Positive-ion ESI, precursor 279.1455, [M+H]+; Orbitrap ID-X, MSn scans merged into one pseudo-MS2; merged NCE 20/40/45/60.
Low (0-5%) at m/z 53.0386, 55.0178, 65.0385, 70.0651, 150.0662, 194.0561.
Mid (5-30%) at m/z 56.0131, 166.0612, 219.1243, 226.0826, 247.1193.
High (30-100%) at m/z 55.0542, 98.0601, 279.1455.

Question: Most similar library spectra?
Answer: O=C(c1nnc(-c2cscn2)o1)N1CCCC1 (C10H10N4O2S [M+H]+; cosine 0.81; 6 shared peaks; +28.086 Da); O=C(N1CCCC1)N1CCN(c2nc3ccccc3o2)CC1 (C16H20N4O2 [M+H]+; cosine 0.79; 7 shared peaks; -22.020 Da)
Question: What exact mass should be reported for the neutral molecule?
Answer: 278.1379
Question: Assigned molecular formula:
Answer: C13H18N4O3
Question: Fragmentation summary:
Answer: 247.1193 C12H15N4O2+; 219.1243 C11H15N4O+; 98.0601 C5H8NO+; 56.0131 C2H2NO+; 55.0542 C4H7+
Question: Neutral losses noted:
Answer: CH4O (methanol) to 247.1193
Question: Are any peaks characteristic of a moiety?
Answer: 70.0651 = pyrrolinium (proline/pyrrolidine immonium)
Question: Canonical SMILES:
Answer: COC(=O)C1CCc2nnc(C(=O)N3CCCC3)n2C1
